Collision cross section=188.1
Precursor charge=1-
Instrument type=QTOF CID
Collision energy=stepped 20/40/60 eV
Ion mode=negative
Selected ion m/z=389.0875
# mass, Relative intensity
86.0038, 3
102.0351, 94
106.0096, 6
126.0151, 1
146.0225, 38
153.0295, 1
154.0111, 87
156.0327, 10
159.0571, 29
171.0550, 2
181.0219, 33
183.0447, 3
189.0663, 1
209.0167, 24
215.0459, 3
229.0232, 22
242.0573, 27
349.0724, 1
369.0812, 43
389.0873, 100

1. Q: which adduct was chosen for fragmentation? [M-H]-
2. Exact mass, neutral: 390.0940
3. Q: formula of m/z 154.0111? C7H2F2NO-
4. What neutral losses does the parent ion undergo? FH (hydrogen fluoride) to 369.0812
5. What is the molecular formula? C18H13F3N4O3
6. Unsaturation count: 13
7. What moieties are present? amide; benzene ring; aryl fluoride
8. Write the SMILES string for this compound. c1(F)ccc(NC(=O)CNC(=O)c2nn(C)c(=O)c3ccccc23)c(F)c1F
